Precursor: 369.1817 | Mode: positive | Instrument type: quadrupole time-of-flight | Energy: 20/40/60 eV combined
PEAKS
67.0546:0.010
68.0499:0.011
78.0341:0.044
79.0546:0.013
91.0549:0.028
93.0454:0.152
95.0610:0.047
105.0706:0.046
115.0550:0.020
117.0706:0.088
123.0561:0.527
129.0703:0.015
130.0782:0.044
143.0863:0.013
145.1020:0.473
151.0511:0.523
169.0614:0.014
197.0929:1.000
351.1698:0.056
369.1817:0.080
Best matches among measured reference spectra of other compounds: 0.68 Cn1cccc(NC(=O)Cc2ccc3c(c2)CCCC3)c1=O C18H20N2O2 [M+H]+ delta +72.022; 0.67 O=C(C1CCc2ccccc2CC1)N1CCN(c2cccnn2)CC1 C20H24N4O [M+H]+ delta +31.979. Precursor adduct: [M+H]+. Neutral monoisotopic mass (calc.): 368.1736. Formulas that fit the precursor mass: C21H24N2O4 (+2.2 ppm), C11H22F2N8O4 (+3.3 ppm), C17H28F3O3P (+4.4 ppm), C16H33ClN2OS2 (+5.8 ppm); 67 CHNOPSFCl formulas within 10 ppm. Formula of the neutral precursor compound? C21H24N2O4. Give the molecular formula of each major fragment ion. 351.1698 C21H23N2O3+; 197.0929 C9H13N2O3+; 151.0511 C7H7N2O2+; 145.1020 C11H13+; 123.0561 C6H7N2O+; 117.0706 C9H9+; 95.0610 C5H7N2+; 93.0454 C5H5N2+. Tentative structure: CCOC(=O)Cn1cccc(NC(=O)Cc2ccc3c(c2)CCCC3)c1=O.
